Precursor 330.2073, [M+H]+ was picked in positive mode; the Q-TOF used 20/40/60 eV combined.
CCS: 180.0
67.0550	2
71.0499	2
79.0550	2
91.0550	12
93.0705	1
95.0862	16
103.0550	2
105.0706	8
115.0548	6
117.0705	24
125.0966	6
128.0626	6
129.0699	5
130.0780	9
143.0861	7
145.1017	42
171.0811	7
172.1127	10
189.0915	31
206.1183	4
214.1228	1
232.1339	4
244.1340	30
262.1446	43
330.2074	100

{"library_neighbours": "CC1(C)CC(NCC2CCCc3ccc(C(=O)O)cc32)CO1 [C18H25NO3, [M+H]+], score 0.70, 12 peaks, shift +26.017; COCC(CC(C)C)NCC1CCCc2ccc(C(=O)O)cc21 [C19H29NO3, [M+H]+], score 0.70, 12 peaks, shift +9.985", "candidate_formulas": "C20H27NO3 (+2.8 ppm), C14H29F2NO5 (-4.1 ppm), C15H27F4NO2 (+6.8 ppm); 17 CHNOPSFCl formulas within 10 ppm", "formula": "C20H27NO3", "diagnostic_ions": "91.0550 = benzyl/tropylium", "smiles": "O=C(O)c1ccc2c(c1)C(CNC1CCOC3(CCC3)C1)CCC2"}
